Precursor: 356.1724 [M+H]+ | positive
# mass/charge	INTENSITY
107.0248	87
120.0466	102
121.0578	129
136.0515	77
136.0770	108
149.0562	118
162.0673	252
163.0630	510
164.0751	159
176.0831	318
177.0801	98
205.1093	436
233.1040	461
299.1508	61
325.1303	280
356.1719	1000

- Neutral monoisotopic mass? 355.1644
- What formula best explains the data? C18H21N5O3
- Key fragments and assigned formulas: 325.1303 C17H17N4O3+, 233.1040 C11H13N4O2+, 205.1093 C10H13N4O+, 176.0831 C9H10N3O+, 163.0630 C7H7N4O+
- Compound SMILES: C(=O)(CN(CCC)c1ncnc2onc(C)c12)Nc1ccccc1OC
- What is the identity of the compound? N-(2-methoxyphenyl)-2-({3-methyl-[1,2]oxazolo[5,4-d]pyrimidin-4-yl}(propyl)amino)acetamide
- Instrument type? Bruker timsTOF Pro 2
- Energy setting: stepped 20/40/60 eV
- Collision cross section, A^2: 189.3
